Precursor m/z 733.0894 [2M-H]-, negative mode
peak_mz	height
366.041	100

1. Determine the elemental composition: C16H15Cl2N3O3
2. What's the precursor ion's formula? C32H29Cl4N6O6-
3. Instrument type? Bruker timsTOF Pro 2
4. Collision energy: 20 eV
5. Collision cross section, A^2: 245.4
